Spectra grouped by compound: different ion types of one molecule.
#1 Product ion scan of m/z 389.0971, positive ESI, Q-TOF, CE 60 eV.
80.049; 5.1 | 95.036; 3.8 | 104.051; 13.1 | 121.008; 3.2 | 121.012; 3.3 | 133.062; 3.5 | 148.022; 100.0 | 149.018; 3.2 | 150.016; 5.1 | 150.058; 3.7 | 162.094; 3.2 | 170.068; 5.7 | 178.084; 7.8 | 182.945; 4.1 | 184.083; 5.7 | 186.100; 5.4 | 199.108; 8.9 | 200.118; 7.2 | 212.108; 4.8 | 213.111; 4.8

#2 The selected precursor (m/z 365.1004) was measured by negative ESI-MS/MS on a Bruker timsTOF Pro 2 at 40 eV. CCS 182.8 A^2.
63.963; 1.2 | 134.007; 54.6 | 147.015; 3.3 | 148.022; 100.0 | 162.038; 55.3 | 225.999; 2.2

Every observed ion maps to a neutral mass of 366.1079 from 389.0971 as [M+Na]+, 366.1077 from 365.1004 as [M-H]-.
Q: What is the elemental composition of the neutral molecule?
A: C17H22N2O3S2
Q: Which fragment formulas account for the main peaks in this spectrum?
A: from the [M+Na]+ precursor, 212.108 C9H19NNaOS+, 148.022 C8H6NS+, 104.051 C7H6N+, 95.036 C5H5NO+, 80.049 C5H6N+
Q: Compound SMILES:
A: CC1CCCCC1NC(=O)CS(=O)(=O)Cc1nc2ccccc2s1
